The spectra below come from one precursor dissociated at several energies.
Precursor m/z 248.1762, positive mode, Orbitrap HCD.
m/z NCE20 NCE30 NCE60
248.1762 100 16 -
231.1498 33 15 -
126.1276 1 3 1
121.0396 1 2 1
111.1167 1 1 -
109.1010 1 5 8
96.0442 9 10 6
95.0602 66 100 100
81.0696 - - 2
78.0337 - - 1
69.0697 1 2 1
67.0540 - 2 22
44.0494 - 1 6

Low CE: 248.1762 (C14H22N3O+) most intense. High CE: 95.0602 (C5H7N2+) most intense.
Question: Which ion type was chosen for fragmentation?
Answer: [M+H]+
Question: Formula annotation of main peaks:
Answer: 231.1498 C14H19N2O+, 95.0602 C5H7N2+, 67.0540 C5H7+
Question: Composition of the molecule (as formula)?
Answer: C14H21N3O
Question: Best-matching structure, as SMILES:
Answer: CC(N)C1CCC(C(=O)Nc2ccncc2)CC1
